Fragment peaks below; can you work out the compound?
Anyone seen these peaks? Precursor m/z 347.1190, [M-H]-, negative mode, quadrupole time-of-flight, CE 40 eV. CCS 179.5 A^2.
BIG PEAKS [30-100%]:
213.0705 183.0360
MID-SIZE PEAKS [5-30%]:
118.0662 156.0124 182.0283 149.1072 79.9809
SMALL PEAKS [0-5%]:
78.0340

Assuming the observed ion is [M-H]-, M is 347.1190 + 1.0073 = 348.1263 Da.
87 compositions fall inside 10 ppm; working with C16H20N4O3S (+1.9 ppm; RDBE 9).
Diagnostic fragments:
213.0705 C9H13N2O2S-, loss of C7H6N2O
182.0283 C8H8NO2S-, loss of C8H11N3O
156.0124 C6H6NO2S-, loss of C10H13N3O
149.1072 C9H13N2-, loss of C7H6N2O3S
79.9809 H2NO2S-, loss of C16H17N3O
Structural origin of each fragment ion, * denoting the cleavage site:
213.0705 *N(C)C(C)c1ccc(S(N)(=O)=O)cc1
182.0283 *C(C)c1ccc(S(N)(=O)=O)cc1
156.0124 *c1ccc(S(N)(=O)=O)cc1
79.9809 *S(N)(=O)=O
Solution: 1-methyl-3-[(pyridin-3-yl)methyl]-1-[1-(4-sulfamoylphenyl)ethyl]urea (C16H20N4O3S), SMILES CC(c1ccc(S(N)(=O)=O)cc1)N(C)C(=O)NCc1cccnc1.
